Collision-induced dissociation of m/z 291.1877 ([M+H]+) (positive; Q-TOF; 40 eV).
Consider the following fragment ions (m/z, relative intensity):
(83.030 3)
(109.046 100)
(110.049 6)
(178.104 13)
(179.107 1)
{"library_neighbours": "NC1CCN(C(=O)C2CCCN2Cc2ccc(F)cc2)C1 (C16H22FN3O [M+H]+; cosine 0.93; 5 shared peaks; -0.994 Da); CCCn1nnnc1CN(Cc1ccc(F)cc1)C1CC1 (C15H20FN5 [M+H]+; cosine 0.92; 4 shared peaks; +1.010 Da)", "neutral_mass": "290.1794", "candidate_formulas": "C19H27Cl (+1.0 ppm), C17H23FN2O (+3.4 ppm), C12H23F5N2 (+7.9 ppm); 13 CHNOPSFCl formulas within 10 ppm", "formula": "C17H23FN2O", "fragments": "178.104 C11H13FN+; 109.046 C7H6F+", "smiles": "CC(NC(=O)C1CCCN1Cc1ccc(F)cc1)C1CC1", "name": "N-(1-cyclopropylethyl)-1-[(4-fluorophenyl)methyl]pyrrolidine-2-carboxamide"}
